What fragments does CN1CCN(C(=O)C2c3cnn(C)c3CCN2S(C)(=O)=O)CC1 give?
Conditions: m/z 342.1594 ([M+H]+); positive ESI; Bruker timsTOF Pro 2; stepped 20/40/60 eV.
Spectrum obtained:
108.0693: 3
109.0771: 6
134.0723: 14
135.0797: 6
136.0879: 36
214.0652: 100
216.0799: 4
342.1600: 39
